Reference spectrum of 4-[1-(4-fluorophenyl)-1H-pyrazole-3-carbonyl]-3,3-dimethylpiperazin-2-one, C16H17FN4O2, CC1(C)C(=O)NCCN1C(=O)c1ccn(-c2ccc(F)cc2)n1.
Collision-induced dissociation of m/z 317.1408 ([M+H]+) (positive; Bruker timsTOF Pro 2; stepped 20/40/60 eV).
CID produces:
|mz|RelativeIntensity|assignment|
|---|---|---|
|317.141|15|C16H18FN4O2+|
|289.146|44|C15H18FN4O+|
|232.089|57|C12H11FN3O+|
|231.105|29|C12H12FN4+|
|189.046|100|C10H6FN2O+|
|188.062|41|C10H7FN3+|
|161.051|9|C9H6FN2+|
|160.043|13|C9H5FN2+|
|141.045|8|C9H5N2+|
|134.041|34||
|112.076|21|C6H10NO+|
|107.029|9||
